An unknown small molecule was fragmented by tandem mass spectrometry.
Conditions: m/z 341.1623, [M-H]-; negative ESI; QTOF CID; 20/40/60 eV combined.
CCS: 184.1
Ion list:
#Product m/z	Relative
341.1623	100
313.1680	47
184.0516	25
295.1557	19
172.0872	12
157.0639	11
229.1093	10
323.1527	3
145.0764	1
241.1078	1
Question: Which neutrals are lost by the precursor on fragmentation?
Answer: H2O (water) to 323.1527; CO (carbon monoxide) to 313.1680
Question: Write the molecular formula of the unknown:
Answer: C18H22N4O3
Question: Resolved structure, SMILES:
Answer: Cn1ncc(NC(=O)CN2CCCCC(O)C2=O)c1-c1ccccc1
